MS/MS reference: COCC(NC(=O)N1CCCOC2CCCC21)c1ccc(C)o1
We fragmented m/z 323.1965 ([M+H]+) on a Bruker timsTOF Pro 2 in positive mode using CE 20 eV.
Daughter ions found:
97.065;0.04 <C6H9O+>,109.065;0.10 <C7H9O+>,139.076;1.00 <C8H11O2+>,168.102;0.95 <C9H14NO2+>,185.129;0.16 <C9H17N2O2+>,241.155;0.27 <C12H21N2O3+>
Collision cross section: 175.1
